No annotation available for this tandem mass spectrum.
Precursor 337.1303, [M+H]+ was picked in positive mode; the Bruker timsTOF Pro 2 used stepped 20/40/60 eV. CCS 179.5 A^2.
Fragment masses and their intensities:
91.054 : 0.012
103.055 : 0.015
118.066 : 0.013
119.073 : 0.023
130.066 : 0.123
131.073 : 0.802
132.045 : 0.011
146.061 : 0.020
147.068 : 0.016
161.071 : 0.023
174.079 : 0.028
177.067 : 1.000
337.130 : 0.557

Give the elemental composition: C18H16N4O3. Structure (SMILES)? c1([N+](=O)[O-])ccc2c(c1)N(Cc1nc3ccccc3c(=O)n1C)CC2.
